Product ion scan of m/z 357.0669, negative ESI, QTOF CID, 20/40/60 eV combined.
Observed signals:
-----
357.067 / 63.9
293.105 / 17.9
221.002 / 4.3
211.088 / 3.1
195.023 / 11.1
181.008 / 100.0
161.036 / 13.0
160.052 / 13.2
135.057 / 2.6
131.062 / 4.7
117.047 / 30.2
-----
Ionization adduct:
[M-H]-
Calculated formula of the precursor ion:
C16H13N4O4S-
Losses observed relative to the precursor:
O2S (sulfur dioxide) to 293.105
MolecularFormula:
C16H14N4O4S
Which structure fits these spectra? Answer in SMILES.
NC(=O)c1ccc(NC(=O)CN2C=Nc3ccccc3S2(=O)=O)cc1
